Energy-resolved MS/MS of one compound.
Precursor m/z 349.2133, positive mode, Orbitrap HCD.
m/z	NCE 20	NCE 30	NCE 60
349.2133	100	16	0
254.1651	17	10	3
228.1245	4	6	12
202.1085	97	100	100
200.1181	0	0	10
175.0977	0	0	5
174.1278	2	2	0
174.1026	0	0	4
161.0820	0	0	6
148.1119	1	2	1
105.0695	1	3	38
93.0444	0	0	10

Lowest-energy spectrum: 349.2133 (C20H25N6+) on top. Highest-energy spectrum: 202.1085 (C10H12N5+) on top.
{"adduct": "[M+H]+", "formula": "C20H24N6", "name": "2-methyl-4-[4-(2-phenylethyl)piperazin-1-yl]-6-(1H-pyrazol-1-yl)pyrimidine", "smiles": "Cc1nc(N2CCN(CCc3ccccc3)CC2)cc(-n2cccn2)n1"}
